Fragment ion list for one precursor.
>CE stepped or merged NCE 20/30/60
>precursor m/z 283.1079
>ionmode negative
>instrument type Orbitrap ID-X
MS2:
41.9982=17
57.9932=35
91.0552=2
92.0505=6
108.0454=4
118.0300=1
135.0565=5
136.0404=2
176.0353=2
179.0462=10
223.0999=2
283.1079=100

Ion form [M-H]-; neutral M computed as 283.1079 + 1.0073 = 284.1152.
Mass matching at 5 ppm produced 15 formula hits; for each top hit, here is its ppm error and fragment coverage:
C10H17N6O2P +0.4 ppm, 84%
C11H16F4N2O2 +1.4 ppm, 75%
C9H13FN8O2 +2.2 ppm, 84%
C16H16N2O3 -3.2 ppm, 100%
C7H18FN6O3P -3.6 ppm, 91%
Going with C16H16N2O3 here - most fragments fit it, -3.2 ppm off, RDBE 10.
Product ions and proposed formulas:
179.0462 C8H7N2O3-, loss of C8H8
135.0565 C7H7N2O-, loss of C9H8O2
92.0505 C6H6N-, loss of C10H9NO3
57.9932 CNO2-, loss of C15H15NO
41.9982 CNO-, loss of C15H15NO2; cyanate
Explained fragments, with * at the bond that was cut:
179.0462 *NC(=O)c1cccc(C(=O)NO)c1
57.9932 *C(=O)NO
Chemotaxonomic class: Benzoic acids and derivatives
Conclusion: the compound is O=C(NO)c1cccc(C(=O)NCCc2ccccc2)c1, formula C16H16N2O3.
